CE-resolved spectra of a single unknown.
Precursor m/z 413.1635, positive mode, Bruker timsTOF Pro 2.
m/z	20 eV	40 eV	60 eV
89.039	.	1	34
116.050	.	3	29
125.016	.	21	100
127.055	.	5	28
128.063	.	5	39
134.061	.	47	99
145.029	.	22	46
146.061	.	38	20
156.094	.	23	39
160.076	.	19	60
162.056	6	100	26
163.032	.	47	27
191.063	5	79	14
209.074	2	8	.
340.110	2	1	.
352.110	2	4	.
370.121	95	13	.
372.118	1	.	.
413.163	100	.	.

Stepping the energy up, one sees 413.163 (C23H26ClN2O3+) lose its lead to 125.016 (C7H6Cl+).
{"adduct": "[M+H]+", "formula": "C23H25ClN2O3", "smiles": "CN1CC(C(=O)NCC2(c3cccc(Cl)c3)CCOCC2)c2ccccc2C1=O"}
